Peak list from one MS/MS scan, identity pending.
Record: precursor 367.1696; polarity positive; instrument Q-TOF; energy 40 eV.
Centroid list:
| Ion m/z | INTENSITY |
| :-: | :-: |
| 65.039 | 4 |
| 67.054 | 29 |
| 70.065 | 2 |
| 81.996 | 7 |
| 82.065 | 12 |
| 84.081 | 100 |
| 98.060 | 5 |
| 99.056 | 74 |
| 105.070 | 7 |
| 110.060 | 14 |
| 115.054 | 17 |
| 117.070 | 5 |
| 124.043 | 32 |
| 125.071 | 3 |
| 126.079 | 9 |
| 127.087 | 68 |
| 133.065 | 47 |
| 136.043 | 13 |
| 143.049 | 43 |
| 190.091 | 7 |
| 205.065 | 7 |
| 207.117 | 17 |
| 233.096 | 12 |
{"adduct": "[M+H]+", "formula": "C18H26N2O4S", "smiles": "CCCS(=O)(=O)NC1CCN(C(=O)C2(O)Cc3ccccc3C2)CC1"}
